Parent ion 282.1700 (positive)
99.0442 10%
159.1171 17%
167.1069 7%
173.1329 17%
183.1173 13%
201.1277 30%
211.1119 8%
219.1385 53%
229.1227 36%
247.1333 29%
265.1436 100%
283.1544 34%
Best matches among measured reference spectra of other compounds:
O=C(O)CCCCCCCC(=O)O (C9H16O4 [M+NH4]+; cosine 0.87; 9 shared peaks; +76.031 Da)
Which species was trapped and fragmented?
[M+NH4]+
Neutral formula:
C15H20O4
Assign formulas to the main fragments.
265.1436 C15H21O4+, 247.1333 C15H19O3+, 229.1227 C15H17O2+, 219.1385 C14H19O2+, 201.1277 C14H17O+, 183.1173 C14H15+, 173.1329 C13H17+, 159.1171 C12H15+
Output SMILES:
C=C(C(=O)O)C1CC2(C)C(=O)CCC23OC1CC3C
Name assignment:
Ambrosic acid
source_family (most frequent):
Asteraceae
Instrument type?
Orbitrap ID-X
CE:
30% (normalized)
